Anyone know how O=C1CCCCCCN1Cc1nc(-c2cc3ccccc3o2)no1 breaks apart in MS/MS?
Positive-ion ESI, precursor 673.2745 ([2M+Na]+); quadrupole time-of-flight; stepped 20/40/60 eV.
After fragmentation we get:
{348.1320, 100}
{190.0845, 26}
{168.1024, 5}
{140.1075, 8}
